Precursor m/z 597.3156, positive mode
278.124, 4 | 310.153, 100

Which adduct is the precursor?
[2M+Na]+
Monoisotopic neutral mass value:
287.1634
Top-ranked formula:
C16H21N3O2
MS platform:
Bruker timsTOF Pro 2
Which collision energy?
40 eV
Collision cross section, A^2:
247.1
